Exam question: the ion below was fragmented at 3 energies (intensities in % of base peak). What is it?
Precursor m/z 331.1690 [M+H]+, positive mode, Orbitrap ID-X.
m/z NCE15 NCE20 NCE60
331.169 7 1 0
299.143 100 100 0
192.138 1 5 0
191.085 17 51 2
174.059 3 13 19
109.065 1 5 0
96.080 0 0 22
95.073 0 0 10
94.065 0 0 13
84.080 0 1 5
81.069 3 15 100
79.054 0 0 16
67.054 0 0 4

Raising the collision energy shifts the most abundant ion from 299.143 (C14H23N2O3S+) to 81.069 (C6H9+).
Which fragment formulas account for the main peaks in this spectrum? 299.143 C14H23N2O3S+; 191.085 C7H15N2O2S+; 174.059 C7H12NO2S+; 96.080 C6H10N+; 95.073 C6H9N+; 94.065 C6H8N+; 81.069 C6H9+; 79.054 C6H7+. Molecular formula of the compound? C15H26N2O4S. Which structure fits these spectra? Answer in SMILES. COC1(CNC(=O)C2CC=CCC2)CCN(S(C)(=O)=O)CC1.
